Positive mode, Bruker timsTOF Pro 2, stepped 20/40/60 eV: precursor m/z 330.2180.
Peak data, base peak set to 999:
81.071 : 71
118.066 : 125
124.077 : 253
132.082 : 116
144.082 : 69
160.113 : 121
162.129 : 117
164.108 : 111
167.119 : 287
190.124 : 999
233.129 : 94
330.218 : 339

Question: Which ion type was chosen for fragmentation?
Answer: [M+H]+
Question: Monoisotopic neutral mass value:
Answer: 329.2103
Question: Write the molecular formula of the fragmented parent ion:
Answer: C19H28N3O2+
Question: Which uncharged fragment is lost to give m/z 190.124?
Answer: C7H12N2O
Question: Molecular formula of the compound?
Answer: C19H27N3O2
Question: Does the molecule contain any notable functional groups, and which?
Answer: aniline nitrogen; urea; benzene ring; piperidine; morpholine
Question: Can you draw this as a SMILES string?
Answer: c1cccc(N2CCOCC2)c1C(C)NC(=O)N1CCCC2CC21
